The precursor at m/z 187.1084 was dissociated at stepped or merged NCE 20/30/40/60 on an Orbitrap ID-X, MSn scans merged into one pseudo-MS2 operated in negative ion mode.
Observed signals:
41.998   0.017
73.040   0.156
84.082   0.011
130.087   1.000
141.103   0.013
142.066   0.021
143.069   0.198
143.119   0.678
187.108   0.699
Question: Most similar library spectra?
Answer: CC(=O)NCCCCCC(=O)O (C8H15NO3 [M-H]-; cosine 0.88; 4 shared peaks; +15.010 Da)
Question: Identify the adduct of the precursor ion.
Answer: [M-H]-
Question: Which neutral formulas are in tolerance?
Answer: C8H16N2O3 (-2.2 ppm)
Question: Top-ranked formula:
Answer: C8H16N2O3
Question: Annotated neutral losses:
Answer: CO2 (carbon dioxide) to 143.119
Question: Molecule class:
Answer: Organic acids and derivatives > Carboxylic acids and derivatives
Question: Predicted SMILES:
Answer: CC(C)CC(NC(=O)CN)C(=O)O
Question: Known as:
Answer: Glycyl-L-leucine
